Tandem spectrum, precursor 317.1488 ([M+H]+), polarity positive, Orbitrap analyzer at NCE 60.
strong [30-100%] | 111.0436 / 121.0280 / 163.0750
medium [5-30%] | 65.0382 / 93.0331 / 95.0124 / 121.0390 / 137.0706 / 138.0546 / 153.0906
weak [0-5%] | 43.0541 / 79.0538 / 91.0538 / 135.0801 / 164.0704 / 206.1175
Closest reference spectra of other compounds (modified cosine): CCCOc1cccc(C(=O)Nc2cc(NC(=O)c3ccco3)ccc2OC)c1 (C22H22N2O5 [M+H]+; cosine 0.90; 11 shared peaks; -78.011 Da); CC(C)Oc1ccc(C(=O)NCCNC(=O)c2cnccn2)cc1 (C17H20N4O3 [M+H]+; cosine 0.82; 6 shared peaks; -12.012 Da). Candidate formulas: C17H20N2O4 (-2.5 ppm), C16H23F2O2P (+3.6 ppm), C17H26ClFS (-4.0 ppm); 20 CHNOPSFCl formulas within 5 ppm. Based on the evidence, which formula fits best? C17H20N2O4. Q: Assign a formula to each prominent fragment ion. 163.0750 C10H11O2+, 138.0546 C7H8NO2+, 137.0706 C7H9N2O+, 121.0280 C7H5O2+, 95.0124 C5H3O2+, 93.0331 C6H5O+, 79.0538 C6H7+, 65.0382 C5H5+. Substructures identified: amide, benzene ring, furan. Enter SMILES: CCCOc1cccc(C(=O)NCCNC(=O)c2ccco2)c1.
